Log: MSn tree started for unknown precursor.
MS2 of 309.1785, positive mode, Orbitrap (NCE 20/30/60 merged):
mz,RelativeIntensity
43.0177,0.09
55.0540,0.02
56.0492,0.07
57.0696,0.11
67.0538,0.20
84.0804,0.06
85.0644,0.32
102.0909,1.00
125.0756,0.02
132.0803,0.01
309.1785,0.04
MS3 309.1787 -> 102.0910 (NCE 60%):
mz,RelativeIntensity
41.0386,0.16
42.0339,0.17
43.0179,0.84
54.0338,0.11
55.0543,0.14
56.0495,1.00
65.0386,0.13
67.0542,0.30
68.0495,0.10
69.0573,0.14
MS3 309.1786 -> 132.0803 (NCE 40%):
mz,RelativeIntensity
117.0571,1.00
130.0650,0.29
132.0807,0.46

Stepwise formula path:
C14H24F3N2O2+ -(C9H12F3NO)-> C5H12NO+
1. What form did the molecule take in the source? [M+H]+
2. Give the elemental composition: C14H23F3N2O2
3. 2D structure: O=C(NCC1CCCC(C(F)(F)F)C1)NCC1CCCO1
